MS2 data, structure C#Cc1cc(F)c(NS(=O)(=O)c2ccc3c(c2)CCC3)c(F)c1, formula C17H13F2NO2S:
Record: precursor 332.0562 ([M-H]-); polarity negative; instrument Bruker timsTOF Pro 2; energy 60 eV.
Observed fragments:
111.0114	100	C8HN-
130.0426	3
131.0175	42
131.0500	4
133.0657	2
151.0240	10
152.0319	31	C8H4F2N-
245.0641	10
246.0719	14
248.0879	3
Ion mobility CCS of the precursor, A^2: 176.8
